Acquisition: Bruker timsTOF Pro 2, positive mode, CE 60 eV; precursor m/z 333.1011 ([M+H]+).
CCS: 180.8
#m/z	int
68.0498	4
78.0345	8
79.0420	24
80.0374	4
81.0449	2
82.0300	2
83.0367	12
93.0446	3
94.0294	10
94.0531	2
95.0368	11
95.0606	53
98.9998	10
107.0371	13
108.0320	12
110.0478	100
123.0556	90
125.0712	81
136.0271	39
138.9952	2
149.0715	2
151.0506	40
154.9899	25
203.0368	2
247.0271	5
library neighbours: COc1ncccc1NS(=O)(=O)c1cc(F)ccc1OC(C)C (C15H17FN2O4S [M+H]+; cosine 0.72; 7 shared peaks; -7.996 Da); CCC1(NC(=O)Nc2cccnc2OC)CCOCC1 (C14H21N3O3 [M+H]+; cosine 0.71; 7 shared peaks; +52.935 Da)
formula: C17H17ClN2O3
smiles: COc1ccncc1NC(=O)c1c(Cl)cccc1OCC1CC1
name: 2-chloro-6-(cyclopropylmethoxy)-N-(4-methoxypyridin-3-yl)benzamide
